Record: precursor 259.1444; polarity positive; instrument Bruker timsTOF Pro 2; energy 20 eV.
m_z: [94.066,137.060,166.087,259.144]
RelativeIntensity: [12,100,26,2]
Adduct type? [M+H]+. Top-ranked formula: C15H18N2O2. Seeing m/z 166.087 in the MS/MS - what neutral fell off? C6H7N. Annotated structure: COc1ccc(CN(C)Cc2cccnc2)cc1O. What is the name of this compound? 2-methoxy-5-({methyl[(pyridin-3-yl)methyl]amino}methyl)phenol.
